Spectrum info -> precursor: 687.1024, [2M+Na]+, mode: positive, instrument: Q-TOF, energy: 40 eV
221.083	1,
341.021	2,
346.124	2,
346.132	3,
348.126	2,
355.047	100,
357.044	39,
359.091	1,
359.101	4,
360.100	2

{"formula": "C16H13ClN2O4", "rdbe": "11"}
